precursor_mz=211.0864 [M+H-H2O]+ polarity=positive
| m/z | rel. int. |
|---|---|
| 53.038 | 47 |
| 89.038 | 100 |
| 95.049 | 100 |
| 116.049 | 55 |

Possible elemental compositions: C13H12N2O2 (-0.8 ppm), C10H16ClF3 (+1.9 ppm), C5H14ClFN6O (-2.1 ppm); 7 CHNOPSFCl formulas within 5 ppm
Candidate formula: C13H12N2O2
Elemental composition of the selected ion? C13H11N2O+
Functional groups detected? carboxylic acid; benzene ring; pyrazole
Report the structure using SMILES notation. c1c(C2CC2)nn(-c2ccccc2)c1C(=O)O
Which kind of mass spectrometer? Orbitrap ID-X
Energy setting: 60% (normalized)
